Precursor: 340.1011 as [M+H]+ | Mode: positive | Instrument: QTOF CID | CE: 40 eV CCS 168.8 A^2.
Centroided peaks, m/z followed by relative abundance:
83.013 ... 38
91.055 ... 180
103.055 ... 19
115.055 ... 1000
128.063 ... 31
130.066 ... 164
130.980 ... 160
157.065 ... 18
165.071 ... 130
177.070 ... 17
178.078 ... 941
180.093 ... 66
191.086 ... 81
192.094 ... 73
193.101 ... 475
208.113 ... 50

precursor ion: C19H18NO3S+
formula: C19H17NO3S
rdbe: 12
name: 2-(furan-2-sulfonyl)-4-phenyl-1,2,3,4-tetrahydroisoquinoline
smiles: O=S(=O)(c1ccco1)N1Cc2ccccc2C(c2ccccc2)C1
